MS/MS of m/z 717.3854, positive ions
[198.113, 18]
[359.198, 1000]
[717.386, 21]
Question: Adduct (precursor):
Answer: [2M+H]+
Question: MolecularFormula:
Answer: C20H26N2O4
Question: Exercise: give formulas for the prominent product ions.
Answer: 359.198 C20H27N2O4+
Question: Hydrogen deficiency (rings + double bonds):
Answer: 9
Question: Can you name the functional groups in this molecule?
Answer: ester, amide, lactam, benzene ring
Question: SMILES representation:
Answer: CC(C)C(OC(=O)C1CCC(=O)NC1)C(=O)N1CCCc2ccccc21
Question: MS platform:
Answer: Bruker timsTOF Pro 2
Question: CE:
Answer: 20 eV
Question: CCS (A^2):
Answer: 258.0
